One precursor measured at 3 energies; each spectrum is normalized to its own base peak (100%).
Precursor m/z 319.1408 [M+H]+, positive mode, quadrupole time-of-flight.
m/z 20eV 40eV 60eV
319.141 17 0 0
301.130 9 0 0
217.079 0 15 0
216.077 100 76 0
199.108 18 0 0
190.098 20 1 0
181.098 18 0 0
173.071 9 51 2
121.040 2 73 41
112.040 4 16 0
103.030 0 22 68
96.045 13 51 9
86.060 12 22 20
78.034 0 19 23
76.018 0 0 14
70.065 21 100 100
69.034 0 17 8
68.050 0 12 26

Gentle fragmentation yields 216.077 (C11H10N3O2+) as the main ion, while stronger fragmentation makes 70.065 (C4H8N+) the main ion.
Which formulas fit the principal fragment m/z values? 216.077 C11H10N3O2+, 199.108 C9H15N2O3+, 190.098 C10H12N3O+, 181.098 C9H13N2O2+, 173.071 C10H9N2O+, 121.040 C6H5N2O+, 112.040 C5H6NO2+, 103.030 C6H3N2+. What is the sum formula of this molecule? C15H18N4O4. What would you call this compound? 4-({3-[(5-cyanopyridin-2-yl)oxy]pyrrolidine-1-carbonyl}amino)butanoic acid. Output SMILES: OC(=O)CCCNC(=O)N1CCC(Oc2ccc(C#N)cn2)C1.
